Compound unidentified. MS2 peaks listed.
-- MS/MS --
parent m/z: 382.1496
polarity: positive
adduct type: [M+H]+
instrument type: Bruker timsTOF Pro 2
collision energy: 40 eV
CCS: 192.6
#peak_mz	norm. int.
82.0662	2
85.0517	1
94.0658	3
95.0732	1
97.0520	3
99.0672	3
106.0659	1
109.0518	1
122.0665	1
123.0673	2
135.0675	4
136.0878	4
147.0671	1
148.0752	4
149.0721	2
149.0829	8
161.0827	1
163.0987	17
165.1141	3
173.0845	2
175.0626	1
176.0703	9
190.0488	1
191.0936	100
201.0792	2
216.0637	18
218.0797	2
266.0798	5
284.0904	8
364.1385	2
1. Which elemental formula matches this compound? C17H18F3N5O2
2. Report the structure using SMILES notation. CC1=C(C(=O)Nc2ccc(OCC(F)(F)F)cc2)C(C)n2ncnc2N1C
